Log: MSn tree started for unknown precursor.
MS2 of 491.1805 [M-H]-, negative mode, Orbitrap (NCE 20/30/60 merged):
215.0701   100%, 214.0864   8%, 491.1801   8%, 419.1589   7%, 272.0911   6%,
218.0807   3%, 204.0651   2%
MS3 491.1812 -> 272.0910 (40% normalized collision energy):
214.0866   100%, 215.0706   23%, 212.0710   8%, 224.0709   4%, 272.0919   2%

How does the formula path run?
C27H27N2O7- -(C12H13NO3)-> C15H14NO4-
FORMULA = C27H28N2O7
SMILES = Cc1cc(OCC(=O)NC(Cc2ccccc2)C(=O)NCCC(=O)O)c2c3c(c(=O)oc2c1)CCC3
NAME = EiM07-17368
